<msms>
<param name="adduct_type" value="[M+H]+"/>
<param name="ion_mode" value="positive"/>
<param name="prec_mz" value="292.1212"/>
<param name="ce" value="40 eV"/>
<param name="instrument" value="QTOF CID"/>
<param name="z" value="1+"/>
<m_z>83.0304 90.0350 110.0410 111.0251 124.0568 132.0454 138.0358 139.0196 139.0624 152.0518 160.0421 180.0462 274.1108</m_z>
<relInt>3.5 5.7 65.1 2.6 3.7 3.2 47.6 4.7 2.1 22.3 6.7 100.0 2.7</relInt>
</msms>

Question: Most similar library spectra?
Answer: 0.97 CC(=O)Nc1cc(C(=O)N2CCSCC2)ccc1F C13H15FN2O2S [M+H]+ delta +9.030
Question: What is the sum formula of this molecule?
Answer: C13H14FN5O2
Question: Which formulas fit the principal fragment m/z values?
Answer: 180.0462 C9H7FNO2+, 160.0421 C9H6NO2+, 152.0518 C8H7FNO+, 138.0358 C7H5FNO+, 110.0410 C6H5FN+
Question: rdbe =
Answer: 9
Question: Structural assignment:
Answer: CC(=O)Nc1cc(C(=O)Nc2nc(C)nn2C)ccc1F
